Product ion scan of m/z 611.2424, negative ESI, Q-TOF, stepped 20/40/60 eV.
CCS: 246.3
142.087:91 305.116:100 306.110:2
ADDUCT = [2M-H]-
FORMULA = C12H22N2O5S
FRAGMENTS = 142.087 C7H12NO2-
SMILES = CC1CCN(C(=O)NCC(C)S(C)(=O)=O)CC1C(=O)O
